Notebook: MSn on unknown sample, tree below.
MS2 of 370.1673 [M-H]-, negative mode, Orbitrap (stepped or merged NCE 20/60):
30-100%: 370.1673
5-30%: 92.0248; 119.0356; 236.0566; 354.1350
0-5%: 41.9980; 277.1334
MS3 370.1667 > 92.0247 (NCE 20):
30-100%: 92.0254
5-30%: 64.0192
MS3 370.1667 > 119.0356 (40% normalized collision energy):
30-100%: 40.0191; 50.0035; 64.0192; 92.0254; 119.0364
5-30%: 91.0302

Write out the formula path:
C22H20N5O- -(C17H17NO)-> C5H3N4-
formula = C22H21N5O
smiles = CC(C)(C)c1ccc(C(=O)Nc2cccc(-c3ccc4nncn4n3)c2)cc1
